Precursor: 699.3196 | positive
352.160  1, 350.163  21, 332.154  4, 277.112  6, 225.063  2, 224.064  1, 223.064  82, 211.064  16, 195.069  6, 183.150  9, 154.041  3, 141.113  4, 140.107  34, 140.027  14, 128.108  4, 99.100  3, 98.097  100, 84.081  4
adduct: [2M+H]+
formula: C18H24ClN3O2
smiles: CC(=O)N1CCC(NC2CCN(c3ccccc3Cl)C2=O)C(C)C1
instrument: Bruker timsTOF Pro 2
collision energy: 60 eV
ccs: 248.9
